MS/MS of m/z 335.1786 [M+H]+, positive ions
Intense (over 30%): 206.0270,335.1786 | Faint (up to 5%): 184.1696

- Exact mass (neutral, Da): 334.1715
- Formula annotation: C18H26N2O2S
- Elucidated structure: CCCCN(CCCC)C(=O)CCn1c(=O)sc2ccccc21
- MS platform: Orbitrap ID-X
- Collision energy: 15% (normalized)
